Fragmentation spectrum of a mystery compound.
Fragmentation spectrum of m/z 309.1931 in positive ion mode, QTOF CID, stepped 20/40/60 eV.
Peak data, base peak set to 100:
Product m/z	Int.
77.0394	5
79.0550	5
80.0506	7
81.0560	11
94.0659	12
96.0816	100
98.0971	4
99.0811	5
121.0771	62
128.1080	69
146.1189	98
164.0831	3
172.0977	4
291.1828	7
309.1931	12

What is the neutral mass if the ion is [M+H]+? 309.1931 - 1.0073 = 308.1858 Da.
Formula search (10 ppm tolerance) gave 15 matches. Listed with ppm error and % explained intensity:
C12H25FN4O4 -0.5 ppm, 78%
C15H24N4O3 +3.2 ppm, 100%
C9H25N8O2P +6.5 ppm, 82%
C10H22F2N8O -8.6 ppm, 79%
The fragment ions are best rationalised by C15H24N4O3 (delta +3.2 ppm, RDBE 6).
How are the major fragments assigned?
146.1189 C7H16NO2+, loss of C8H9N3O
128.1080 C7H14NO+, loss of C8H11N3O2
121.0771 C7H9N2+, loss of C8H16N2O3
96.0816 C6H10N+, loss of C9H15N3O3
94.0659 C6H8N+, loss of C9H17N3O3
Fragment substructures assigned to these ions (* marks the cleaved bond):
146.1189 *N1CCC(O)(COC)CC1
128.1080 *N1CCC(*)(COC)CC1
121.0771 *C1CCc2cn[nH]c2C1
The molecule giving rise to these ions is COCC1(O)CCN(C(=O)NC2CCc3cn[nH]c3C2)CC1 (C15H24N4O3).
